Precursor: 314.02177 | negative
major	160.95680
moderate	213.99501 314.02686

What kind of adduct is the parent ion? [M-H]-
Which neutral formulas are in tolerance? C11H11Cl2N5O2 (+0.2 ppm), C10H19ClNO2PS2 (+2.3 ppm), C9H6F5N3O4 (+3.8 ppm); 32 CHNOPSFCl formulas within 5 ppm
What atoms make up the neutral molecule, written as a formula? C11H11Cl2N5O2
Rings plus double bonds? 8
What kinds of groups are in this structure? amide; benzene ring; aryl chloride
Give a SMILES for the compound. CC(Oc1ccc(Cl)cc1Cl)C(=O)Nc1nnn(C)n1
Instrument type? Orbitrap ID-X
Energy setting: NCE 20
